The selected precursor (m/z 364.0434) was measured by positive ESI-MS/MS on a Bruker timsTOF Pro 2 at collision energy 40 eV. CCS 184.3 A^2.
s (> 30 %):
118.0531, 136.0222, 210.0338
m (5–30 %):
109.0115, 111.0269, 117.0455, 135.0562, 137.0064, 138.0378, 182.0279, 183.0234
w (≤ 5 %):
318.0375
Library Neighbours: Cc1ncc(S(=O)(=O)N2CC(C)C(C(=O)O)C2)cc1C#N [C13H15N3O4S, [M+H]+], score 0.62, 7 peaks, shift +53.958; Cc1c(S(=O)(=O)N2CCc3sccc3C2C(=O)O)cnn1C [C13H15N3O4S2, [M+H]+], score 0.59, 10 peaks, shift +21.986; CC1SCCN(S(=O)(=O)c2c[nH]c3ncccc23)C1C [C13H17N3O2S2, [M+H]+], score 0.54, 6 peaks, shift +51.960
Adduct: [M+H]+
Formula: C15H13N3O4S2
Fragments: 210.0338 C8H8N3O2S+; 182.0279 C8H8NO2S+; 136.0222 C7H6NS+; 118.0531 C7H6N2+; 117.0455 C7H5N2+
Groups: carboxylic acid; nitrile; sulfonamide; pyridine; thiophene
Smiles: Cc1ncc(S(=O)(=O)N2CCc3sccc3C2C(=O)O)cc1C#N
